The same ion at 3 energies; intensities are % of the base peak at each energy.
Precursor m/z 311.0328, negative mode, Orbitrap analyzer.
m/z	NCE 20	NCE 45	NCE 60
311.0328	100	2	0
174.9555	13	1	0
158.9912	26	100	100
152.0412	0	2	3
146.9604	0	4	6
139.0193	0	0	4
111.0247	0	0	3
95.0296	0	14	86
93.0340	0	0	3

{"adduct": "[M-H]-", "formula": "C13H13FN2O2S2", "name": "4-fluoro-N-(4,5,6,7-tetrahydro-1,3-benzothiazol-2-yl)benzenesulfonamide", "smiles": "c12sc(NS(=O)(=O)c3ccc(F)cc3)nc1CCCC2"}
